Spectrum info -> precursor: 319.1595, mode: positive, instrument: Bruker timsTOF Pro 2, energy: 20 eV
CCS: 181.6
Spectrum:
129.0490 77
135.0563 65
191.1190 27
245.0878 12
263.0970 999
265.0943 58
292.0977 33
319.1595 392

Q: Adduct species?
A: [M+H]+
Q: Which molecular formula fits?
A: C16H22N4OS
Q: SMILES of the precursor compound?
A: Cc1nc(NC(=O)c2cc(C3CC3)n(C(C)(C)C)n2)sc1C
Q: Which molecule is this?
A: 1-tert-butyl-5-cyclopropyl-N-(4,5-dimethyl-1,3-thiazol-2-yl)-1H-pyrazole-3-carboxamide
